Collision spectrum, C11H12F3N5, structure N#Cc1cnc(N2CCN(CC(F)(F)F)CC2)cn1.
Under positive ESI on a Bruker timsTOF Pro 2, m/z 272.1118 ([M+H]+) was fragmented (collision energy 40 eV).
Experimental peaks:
-----
mz:93.0456 | RelativeIntensity:0.08
mz:94.0407 | RelativeIntensity:0.08 | id:C4H4N3+
mz:104.0253 | RelativeIntensity:0.30 | id:C5H2N3+
mz:106.0468 | RelativeIntensity:1.00 | id:C4H6F2N+
mz:110.0221 | RelativeIntensity:0.11 | id:C3H3F3N+
mz:120.0569 | RelativeIntensity:0.63 | id:C6H6N3+
mz:121.0555 | RelativeIntensity:0.08
mz:126.0537 | RelativeIntensity:0.87 | id:C4H7F3N+
mz:145.0519 | RelativeIntensity:0.09 | id:C7H5N4+
mz:147.0676 | RelativeIntensity:0.95 | id:C7H7N4+
mz:158.0600 | RelativeIntensity:0.06 | id:C8H6N4+
mz:173.0833 | RelativeIntensity:0.25 | id:C9H9N4+
-----
